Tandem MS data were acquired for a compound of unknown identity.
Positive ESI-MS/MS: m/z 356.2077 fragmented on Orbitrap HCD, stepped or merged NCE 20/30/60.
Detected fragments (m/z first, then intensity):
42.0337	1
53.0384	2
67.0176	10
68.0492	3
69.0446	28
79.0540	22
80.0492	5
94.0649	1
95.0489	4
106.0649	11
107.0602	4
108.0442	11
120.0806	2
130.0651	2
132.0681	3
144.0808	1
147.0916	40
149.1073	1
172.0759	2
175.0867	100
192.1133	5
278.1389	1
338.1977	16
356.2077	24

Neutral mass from [M+H]+: 356.2077 - 1.0073 = 355.2004 Da.
5 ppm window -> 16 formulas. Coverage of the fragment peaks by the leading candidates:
C16H29ClF3N3 +0.6 ppm, 49%
C19H25N5O2 -1.1 ppm, 100%
C14H26ClN9 +1.3 ppm, 85%
C10H27FN9O2P -1.4 ppm, 72%
C16H26FN5O3 -4.3 ppm, 99%
Fragments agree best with C19H25N5O2, which has 10 rings plus double bonds and a -1.1 ppm error.
Going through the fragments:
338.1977 C19H24N5O+, loss of water (H2O)
175.0867 C10H11N2O+, loss of C9H15N3O
147.0916 C9H11N2+, loss of C10H15N3O2
108.0442 C6H6NO+, loss of C13H20N4O
106.0649 C7H8N+, loss of C12H18N4O2
79.0540 C6H7+, loss of C13H19N5O2
69.0446 C3H5N2+, loss of C16H21N3O2
Substructures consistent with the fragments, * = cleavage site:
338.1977 *C1CC(Cn2cccn2)CC1NC(=O)c1c(C)nc(C2CC2)nc1C
175.0867 *C(=O)c1c(C)nc(C2CC2)nc1C
147.0916 *c1c(C)nc(C2CC2)nc1C
69.0446 *n1cccn1
These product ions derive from Cc1nc(C2CC2)nc(C)c1C(=O)NC1CC(Cn2cccn2)CC1O, molecular formula C19H25N5O2.
